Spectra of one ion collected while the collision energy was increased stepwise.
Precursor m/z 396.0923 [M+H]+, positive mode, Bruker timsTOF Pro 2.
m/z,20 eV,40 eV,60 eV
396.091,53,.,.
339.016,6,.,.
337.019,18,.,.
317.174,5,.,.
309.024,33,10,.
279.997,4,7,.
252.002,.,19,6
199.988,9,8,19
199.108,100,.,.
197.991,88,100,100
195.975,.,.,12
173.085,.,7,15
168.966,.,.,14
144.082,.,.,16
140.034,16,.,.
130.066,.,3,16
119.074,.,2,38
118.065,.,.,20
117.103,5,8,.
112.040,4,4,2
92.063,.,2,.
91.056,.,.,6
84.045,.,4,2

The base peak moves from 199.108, C9H15N2O3+, at the lowest energy to 197.991, C8H9BrN+, at the highest.
Q: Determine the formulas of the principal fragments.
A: 337.019 C14H14BrN2O3+, 309.024 C13H14BrN2O2+, 252.002 C11H11BrNO+, 199.108 C9H15N2O3+, 197.991 C8H9BrN+, 173.085 C11H11NO+, 168.966 C7H6Br+, 144.082 C10H10N+
Q: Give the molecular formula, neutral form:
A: C17H22BrN3O3
Q: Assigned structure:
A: CCCNC(=O)CNC(=O)C1CC(=O)N(c2ccc(Br)c(C)c2)C1
